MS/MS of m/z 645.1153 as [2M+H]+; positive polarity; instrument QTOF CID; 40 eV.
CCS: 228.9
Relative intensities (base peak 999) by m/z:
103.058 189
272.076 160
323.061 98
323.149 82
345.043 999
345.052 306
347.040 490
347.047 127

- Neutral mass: 322.0543
- Elemental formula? C15H15ClN2O2S
- Which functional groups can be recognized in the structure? amide, benzene ring, aryl chloride
- Molecular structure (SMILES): C=CCN(CCc1ccccc1)C(=O)c1snc(O)c1Cl
